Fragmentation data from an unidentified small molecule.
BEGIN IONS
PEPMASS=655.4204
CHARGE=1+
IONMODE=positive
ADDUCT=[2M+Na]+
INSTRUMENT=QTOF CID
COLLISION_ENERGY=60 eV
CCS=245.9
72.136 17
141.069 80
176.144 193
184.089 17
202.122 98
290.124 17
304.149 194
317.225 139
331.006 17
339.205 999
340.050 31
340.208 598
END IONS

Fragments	339.205 C19H28N2NaO2+, 202.122 C13H16NO+, 176.144 C12H18N+, 141.069 C11H9+
Formula	C19H28N2O2
Rdbe	7
Name	2-[(2-methylphenyl)methyl]-N-[(1r,4r)-4-hydroxycyclohexyl]pyrrolidine-1-carboxamide
Smiles	Cc1ccccc1CC1CCCN1C(=O)NC1CCC(O)CC1
